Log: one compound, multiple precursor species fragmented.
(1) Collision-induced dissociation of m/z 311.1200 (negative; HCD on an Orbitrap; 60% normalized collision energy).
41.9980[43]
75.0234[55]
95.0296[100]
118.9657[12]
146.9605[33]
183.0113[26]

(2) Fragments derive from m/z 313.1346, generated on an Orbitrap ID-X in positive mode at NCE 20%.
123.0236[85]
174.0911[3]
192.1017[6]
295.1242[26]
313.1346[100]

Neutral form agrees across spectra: 312.1273 from 311.1200 as [M-H]-; 312.1273 from 313.1346 as [M+H]+.
1. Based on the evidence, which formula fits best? C18H17FN2O2
2. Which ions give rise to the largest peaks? from the [M+H]+ precursor, 295.1242 C18H16FN2O+; 123.0236 C7H4FO+
3. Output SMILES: c1ccccc1N1CC(CNC(=O)c2ccccc2F)CC1=O
